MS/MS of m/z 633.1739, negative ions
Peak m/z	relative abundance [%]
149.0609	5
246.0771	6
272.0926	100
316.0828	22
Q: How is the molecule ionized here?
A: [2M-H]-
Q: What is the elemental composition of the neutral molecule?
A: C16H15NO6
Q: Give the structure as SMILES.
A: O=C(Cc1ccc2c(c1)OCCO2)NCc1ccc(C(=O)O)o1
Q: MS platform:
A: Bruker timsTOF Pro 2
Q: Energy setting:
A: 40 eV
Q: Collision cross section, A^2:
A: 246.5
